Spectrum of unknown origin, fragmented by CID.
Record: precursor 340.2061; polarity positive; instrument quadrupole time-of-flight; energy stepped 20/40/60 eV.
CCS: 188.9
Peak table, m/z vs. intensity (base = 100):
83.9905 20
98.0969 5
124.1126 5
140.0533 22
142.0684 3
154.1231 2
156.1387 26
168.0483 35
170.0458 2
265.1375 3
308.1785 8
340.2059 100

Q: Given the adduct [M+H]+, what is the neutral mass? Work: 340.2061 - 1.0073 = 339.1988 Da.
Only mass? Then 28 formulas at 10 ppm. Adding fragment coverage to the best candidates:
C17H29N3O2S +2.3 ppm, 93%
C10H26FN9OS +6.8 ppm, 72%
C12H27F2N7S -8.4 ppm, 42%
C22H29NS -9.6 ppm, 42%
Fragment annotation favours C17H29N3O2S, with a +2.3 ppm error and RDBE of 5.
Main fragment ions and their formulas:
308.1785 C16H26N3OS+, loss of methanol (CH4O)
168.0483 C8H10NOS+, loss of C9H20N2O
156.1387 C9H18NO+, loss of C8H12N2OS
140.0533 C7H10NS+, loss of C10H20N2O2
83.9905 C3H2NS+, loss of C14H28N2O2
Possible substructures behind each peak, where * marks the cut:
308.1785 *CCN1CCC(CNC(=O)c2cnc(C(C)(C)C)s2)CC1
168.0483 *C(=O)c1cnc(C(C)(C)C)s1
156.1387 *CC1CCN(CCOC)CC1
140.0533 *c1cnc(C(C)(C)C)s1
Answer: C17H29N3O2S, COCCN1CCC(CNC(=O)c2cnc(C(C)(C)C)s2)CC1
